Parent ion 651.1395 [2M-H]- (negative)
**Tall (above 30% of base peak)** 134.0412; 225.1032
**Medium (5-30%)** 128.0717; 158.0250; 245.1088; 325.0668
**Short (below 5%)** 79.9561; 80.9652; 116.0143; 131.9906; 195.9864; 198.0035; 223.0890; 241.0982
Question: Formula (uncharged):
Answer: C14H15FN2O4S
Question: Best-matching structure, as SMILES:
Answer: CC1CCC(C(=O)O)N1S(=O)(=O)Cc1cc(C#N)ccc1F
Question: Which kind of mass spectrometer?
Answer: Bruker timsTOF Pro 2
Question: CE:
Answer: 60 eV
Question: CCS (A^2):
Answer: 235.6
